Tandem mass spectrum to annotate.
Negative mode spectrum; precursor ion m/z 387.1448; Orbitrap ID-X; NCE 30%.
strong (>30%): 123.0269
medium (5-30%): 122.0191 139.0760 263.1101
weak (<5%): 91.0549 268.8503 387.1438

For [M-H]- the neutral molecule weighs 387.1448 + 1.0073 = 388.1521.
Accurate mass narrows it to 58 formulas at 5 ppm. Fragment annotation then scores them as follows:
C19H26F2O4S +0.2 ppm, 99%
C14H24N6O5S -2.1 ppm, 99%
C10H20F4N10S -2.2 ppm, 99%
C22H28O2S2 -2.6 ppm, 99%
C22H25FO3S +3.2 ppm, 99%
Equal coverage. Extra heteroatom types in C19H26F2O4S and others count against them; C22H28O2S2 stands (-2.6 ppm, RDBE 9).
Annotated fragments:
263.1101 C15H19O2S-, loss of C7H8S
139.0760 C8H11O2-, loss of C14H16S2
123.0269 C7H7S-, loss of C15H20O2S
122.0191 C7H6S-, loss of C15H21O2S
Bond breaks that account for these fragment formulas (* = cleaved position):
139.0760 *CCC(*)CCCCC(=O)O
Solution: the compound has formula C22H28O2S2 and SMILES O=C(O)CCCCC(CCSCc1ccccc1)SCc1ccccc1.
State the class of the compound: Fatty Acyls / Fatty acids and conjugates
